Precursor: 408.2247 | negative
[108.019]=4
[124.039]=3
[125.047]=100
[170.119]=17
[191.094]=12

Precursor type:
[M+HCOO]-
Formula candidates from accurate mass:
C18H29N5O3 (-1.5 ppm), C15H30FN5O4 (-4.6 ppm), C21H33NO2S (+9.1 ppm); 19 CHNOPSFCl formulas within 10 ppm
Elemental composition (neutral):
C18H29N5O3
Interpret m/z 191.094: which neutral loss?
C10H19NO4
Putative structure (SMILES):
CCCC1CC(C(=O)N2CCC(n3cnc(C(N)=O)c3N)CC2)CCO1
MS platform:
Bruker timsTOF Pro 2
Energy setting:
40 eV
Collision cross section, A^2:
219.6
